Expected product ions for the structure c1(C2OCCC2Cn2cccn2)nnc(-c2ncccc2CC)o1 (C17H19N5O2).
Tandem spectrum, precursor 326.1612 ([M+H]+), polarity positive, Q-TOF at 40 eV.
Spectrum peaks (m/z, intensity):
tall, 30-100% at m/z 83.050 [C5H7O+].
medium, 5-30% at m/z 258.124 [C14H16N3O2+], 228.114 [C13H14N3O+], 133.076 [C8H9N2+].
short, 0-5% at m/z 160.088 [C9H10N3+], 151.087 [C8H11N2O+], 108.045 [C6H6NO+], 106.066 [C7H8N+], 96.045, 81.045 [C4H5N2+].
